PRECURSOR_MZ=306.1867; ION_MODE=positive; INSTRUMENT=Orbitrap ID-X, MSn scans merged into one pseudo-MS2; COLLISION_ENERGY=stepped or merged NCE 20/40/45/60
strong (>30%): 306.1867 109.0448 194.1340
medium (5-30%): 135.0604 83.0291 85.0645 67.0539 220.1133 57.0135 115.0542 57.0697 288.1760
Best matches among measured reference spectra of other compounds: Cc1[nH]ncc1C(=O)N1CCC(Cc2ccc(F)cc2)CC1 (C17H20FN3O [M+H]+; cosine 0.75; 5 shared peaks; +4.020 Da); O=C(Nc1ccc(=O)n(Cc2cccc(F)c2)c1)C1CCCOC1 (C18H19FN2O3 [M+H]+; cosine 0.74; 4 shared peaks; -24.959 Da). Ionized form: [M+H]+. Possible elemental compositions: C18H24FNO2 (+1.0 ppm), C11H24FN7S (-1.2 ppm), C8H22F3N7O2 (+2.3 ppm), C21H23NO (+4.8 ppm); 6 CHNOPSFCl formulas within 5 ppm. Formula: C18H24FNO2. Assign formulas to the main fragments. 220.1133 C13H15FNO+, 194.1340 C12H17FN+, 135.0604 C9H8F+, 115.0542 C9H7+, 109.0448 C7H6F+, 85.0645 C5H9O+, 67.0539 C5H7+, 57.0697 C4H9+. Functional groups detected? amide; benzene ring; aryl fluoride. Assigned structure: O=C(C1CCOCC1)N1CCCCC(c2ccc(F)cc2)C1.
